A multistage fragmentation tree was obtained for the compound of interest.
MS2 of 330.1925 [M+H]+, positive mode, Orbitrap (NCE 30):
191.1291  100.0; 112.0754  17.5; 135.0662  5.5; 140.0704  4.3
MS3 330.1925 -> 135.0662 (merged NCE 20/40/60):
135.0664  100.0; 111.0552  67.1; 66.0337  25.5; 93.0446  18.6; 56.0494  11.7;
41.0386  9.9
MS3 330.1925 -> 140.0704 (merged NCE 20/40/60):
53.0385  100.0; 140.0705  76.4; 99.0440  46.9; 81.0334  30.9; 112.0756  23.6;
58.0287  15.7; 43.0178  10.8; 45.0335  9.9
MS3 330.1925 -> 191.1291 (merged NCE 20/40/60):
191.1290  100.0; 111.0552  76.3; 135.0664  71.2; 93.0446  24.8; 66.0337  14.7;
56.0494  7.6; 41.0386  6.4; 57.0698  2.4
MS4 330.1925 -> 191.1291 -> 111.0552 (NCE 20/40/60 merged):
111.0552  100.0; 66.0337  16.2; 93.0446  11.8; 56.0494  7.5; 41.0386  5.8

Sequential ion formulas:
C17H24N5O2+ -(C11H17NO2)-> C6H7N4+
C17H24N5O2+ -(C7H9NO2)-> C10H15N4+
1. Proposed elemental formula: C17H23N5O2
2. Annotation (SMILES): CNC(=O)C1(c2nc(-c3ccc(NC(C)(C)C)cn3)no2)CCC1
